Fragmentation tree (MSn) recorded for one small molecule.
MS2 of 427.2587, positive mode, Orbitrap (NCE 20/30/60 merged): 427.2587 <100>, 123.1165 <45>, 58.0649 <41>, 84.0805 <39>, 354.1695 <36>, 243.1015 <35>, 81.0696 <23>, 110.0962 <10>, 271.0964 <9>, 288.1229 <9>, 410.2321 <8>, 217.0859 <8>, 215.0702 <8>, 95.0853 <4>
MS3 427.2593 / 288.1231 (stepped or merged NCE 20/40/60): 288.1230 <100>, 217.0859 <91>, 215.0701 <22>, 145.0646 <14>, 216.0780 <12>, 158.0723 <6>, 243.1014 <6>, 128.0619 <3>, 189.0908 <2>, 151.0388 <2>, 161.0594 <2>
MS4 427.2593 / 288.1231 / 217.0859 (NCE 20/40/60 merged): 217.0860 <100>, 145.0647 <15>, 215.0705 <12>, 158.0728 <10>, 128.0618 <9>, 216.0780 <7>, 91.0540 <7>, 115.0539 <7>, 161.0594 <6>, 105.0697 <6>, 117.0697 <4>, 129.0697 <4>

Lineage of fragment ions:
C25H35N2O4+, minus C9H17N gives C16H18NO4+, minus C3H5NO gives C13H13O3+
Adduct: [M+H]+. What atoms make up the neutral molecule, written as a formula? C25H34N2O4. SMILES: c12c(OC(C)C(=O)NC3CC(C)(C)NC(C)(C)C3)cc(C)cc1oc(=O)c1c2CCC1.
